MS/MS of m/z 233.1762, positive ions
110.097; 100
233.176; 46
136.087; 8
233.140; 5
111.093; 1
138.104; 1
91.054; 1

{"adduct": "[M+H-CH3OH]+", "formula": "C14H24N4O", "fragments": "136.087 C7H10N3+, 110.097 C7H12N+", "smiles": "COC1(C)CCCN(Cc2nnc3n2CCCC3)C1", "instrument": "Bruker timsTOF Pro 2", "collision_energy": "20 eV", "ccs": "151.5"}
